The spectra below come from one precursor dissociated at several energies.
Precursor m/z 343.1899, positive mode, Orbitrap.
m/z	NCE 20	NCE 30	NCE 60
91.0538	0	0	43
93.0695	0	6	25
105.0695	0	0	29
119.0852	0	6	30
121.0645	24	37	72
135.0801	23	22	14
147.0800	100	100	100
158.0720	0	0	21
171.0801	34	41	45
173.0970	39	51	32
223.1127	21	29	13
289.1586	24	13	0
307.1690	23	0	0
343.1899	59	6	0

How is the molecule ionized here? [M+H-H2O]+. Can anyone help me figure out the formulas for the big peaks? 307.1690 C21H23O2+; 289.1586 C21H21O+; 223.1127 C16H15O+; 173.0970 C12H13O+; 171.0801 C12H11O+; 158.0720 C11H10O+; 147.0800 C10H11O+; 135.0801 C9H11O+. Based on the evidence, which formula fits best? C21H28O5. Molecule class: Hydroxysteroids. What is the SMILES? CC12C=CC(=O)C=C1CCC1C2C(O)CC2(C)C1CCC2(O)C(=O)CO. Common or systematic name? prednisolone.
